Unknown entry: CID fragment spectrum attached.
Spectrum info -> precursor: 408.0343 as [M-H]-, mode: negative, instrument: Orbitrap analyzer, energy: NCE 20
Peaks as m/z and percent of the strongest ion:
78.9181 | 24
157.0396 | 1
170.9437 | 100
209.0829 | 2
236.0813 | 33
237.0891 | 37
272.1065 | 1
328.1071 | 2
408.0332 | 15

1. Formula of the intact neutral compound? C20H16BrN3O2
2. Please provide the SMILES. O=C(NN=Cc1ccncc1)c1ccc(COc2ccccc2Br)cc1
